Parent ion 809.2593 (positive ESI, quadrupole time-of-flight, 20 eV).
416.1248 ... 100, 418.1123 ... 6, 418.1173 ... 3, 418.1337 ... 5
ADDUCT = [2M+Na]+
FORMULA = C18H23N3O5S
PRECURSOR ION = C36H46N6NaO10S2+
